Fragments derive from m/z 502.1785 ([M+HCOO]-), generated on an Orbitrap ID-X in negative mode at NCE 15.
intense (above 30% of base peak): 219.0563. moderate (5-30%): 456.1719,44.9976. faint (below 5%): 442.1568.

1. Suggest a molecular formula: C27H24FN3O3
2. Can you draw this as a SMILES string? COc1cc(=O)n(-c2ccc(F)cc2)nc1C(=O)NCCC(c1ccccc1)c1ccccc1
